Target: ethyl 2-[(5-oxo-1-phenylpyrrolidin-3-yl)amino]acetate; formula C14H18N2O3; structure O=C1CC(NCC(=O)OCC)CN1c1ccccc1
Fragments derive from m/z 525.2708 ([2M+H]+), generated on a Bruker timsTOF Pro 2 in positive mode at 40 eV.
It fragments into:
MEDIUM (5-30%): 221.1289 [C12H17N2O2+], 189.1033 [C11H13N2O+], 160.0762 [C10H10NO+], 104.0708 [C4H10NO2+] | TALL (30-100%): 263.1396 [C14H19N2O3+], 118.0664 [C8H8N+]
Ion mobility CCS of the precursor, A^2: 217.5
